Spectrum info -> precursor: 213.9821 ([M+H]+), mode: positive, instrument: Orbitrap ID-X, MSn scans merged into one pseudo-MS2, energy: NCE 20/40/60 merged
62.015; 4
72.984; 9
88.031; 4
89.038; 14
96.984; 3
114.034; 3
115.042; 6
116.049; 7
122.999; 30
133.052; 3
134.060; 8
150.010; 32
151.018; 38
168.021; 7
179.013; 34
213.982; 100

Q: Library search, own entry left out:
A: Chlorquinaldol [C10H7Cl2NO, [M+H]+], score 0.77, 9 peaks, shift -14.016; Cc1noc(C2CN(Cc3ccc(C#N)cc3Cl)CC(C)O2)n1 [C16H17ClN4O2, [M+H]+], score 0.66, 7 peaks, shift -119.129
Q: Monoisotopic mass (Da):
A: 212.9748
Q: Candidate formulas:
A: C9H5Cl2NO (0.0 ppm), C8H5ClNO2P (+0.8 ppm), C5H6ClFNO3P (-4.5 ppm); 6 CHNOPSFCl formulas within 5 ppm
Q: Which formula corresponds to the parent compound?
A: C9H5Cl2NO
Q: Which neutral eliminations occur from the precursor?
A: Cl (a chlorine radical) to 179.013
Q: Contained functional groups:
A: phenol; benzene ring; pyridine; aryl chloride
Q: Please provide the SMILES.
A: Clc1cc(Cl)c(O)c2ncccc12
Q: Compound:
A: chloroxine
